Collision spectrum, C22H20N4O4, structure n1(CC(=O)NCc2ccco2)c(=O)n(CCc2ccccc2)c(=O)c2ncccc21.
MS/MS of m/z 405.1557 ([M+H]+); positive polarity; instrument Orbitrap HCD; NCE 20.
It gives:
81.0333 20 C5H5O+
105.0697 5 C8H9+
204.0405 3 C9H6N3O3+
280.1084 8 C16H14N3O2+
308.1031 14 C17H14N3O3+
405.1556 100 C22H21N4O4+
